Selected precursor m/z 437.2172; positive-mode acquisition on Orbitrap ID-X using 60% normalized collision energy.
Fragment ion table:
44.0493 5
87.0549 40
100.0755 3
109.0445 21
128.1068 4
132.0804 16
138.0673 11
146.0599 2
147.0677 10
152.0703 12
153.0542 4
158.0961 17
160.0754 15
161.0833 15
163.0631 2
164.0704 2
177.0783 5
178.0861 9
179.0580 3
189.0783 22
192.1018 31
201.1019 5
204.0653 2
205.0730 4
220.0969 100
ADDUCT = [M+H]+
NEUTRAL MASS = 436.2111
PRECURSOR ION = C24H29N4O4+
FRAGMENTS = 220.0969 C12H14NO3+; 192.1018 C11H14NO2+; 87.0549 C3H7N2O+
FORMULA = C24H28N4O4
RDBE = 13
GROUPS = lactam, methoxy, urea, benzene ring, indole
SMILES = COc1ccc(N2CC(NC(=O)NCCn3c(C)cc4ccccc43)CC2=O)cc1OC
